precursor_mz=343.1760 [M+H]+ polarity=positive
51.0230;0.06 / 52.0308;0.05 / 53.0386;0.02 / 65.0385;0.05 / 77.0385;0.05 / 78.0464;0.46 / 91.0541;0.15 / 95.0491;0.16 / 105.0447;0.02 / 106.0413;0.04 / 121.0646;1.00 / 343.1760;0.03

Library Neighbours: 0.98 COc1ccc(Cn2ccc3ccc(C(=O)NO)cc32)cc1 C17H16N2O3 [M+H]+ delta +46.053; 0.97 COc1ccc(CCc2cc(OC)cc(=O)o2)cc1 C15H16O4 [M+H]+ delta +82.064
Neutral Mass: 342.1692
Formula: C18H22N4O3
Fragments: 121.0646 C8H9O+; 95.0491 C6H7O+; 78.0464 C6H6+
Groups: amide; lactam; methoxy; benzene ring; pyrazole
Smiles: COc1ccc(Cn2ccc(NC(=O)C3(C)CCC(=O)NC3)n2)cc1
Instrument: Orbitrap ID-X, MSn scans merged into one pseudo-MS2
Collision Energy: merged NCE 15/20/40/60
